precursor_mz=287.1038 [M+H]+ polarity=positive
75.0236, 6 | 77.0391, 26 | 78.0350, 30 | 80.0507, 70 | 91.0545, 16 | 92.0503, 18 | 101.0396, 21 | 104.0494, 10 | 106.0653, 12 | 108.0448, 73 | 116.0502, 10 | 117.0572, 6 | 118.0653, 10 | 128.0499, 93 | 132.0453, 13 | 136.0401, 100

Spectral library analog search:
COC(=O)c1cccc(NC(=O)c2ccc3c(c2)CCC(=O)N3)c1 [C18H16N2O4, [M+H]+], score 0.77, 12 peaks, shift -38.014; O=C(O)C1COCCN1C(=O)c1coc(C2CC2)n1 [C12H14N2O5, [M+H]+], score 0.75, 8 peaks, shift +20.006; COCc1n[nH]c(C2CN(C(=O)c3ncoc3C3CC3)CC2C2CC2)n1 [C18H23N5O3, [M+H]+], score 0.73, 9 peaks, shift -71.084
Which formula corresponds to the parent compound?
C15H14N2O4
Annotate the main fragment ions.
136.0401 C7H6NO2+, 108.0448 C6H6NO+, 80.0507 C5H6N+
Can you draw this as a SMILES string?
O=C(O)Cc1ccccc1NC(=O)c1coc(C2CC2)n1
Instrument:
Bruker timsTOF Pro 2
Collision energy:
60 eV
Collision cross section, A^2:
163.3
